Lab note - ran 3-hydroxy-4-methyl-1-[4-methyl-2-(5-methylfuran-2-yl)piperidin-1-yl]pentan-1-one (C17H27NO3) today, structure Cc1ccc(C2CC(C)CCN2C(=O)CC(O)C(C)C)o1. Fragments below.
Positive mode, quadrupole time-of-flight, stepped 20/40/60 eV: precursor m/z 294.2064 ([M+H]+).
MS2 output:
163.112 100
98.097 33
95.049 30
145.102 9
294.207 8
212.165 8
114.092 7
132.102 7
105.070 6
180.139 6
81.070 5
79.055 5
91.054 5
121.065 5
276.195 4
93.070 4
